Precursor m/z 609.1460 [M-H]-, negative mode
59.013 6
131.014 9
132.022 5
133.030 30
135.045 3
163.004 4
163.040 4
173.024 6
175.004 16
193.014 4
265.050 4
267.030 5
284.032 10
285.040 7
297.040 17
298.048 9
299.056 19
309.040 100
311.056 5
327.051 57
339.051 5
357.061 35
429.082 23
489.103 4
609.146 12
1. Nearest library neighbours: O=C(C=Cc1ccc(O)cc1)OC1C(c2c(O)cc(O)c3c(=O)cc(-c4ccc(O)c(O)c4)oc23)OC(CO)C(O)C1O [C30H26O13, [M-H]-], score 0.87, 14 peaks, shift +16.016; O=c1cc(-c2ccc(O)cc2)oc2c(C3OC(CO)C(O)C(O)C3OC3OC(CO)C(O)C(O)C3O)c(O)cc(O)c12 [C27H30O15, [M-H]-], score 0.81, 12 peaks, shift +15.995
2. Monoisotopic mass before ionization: 610.1534
3. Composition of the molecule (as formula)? C27H30O16
4. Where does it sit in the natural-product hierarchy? Shikimates and Phenylpropanoids / Flavonoids / Flavones
5. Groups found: phenol; alcohol; glycoside; benzene ring
6. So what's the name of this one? 2''-O-beta-L-galactopyranosylorientin
7. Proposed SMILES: O=c1cc(-c2ccc(O)c(O)c2)oc2c(C3OC(CO)C(O)C(O)C3OC3OC(CO)C(O)C(O)C3O)c(O)cc(O)c12
8. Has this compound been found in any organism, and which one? Trollius ledebouri, Cannabis sativa
9. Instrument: Orbitrap ID-X, MSn scans merged into one pseudo-MS2
10. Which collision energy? NCE 20/30/40/45/60 merged
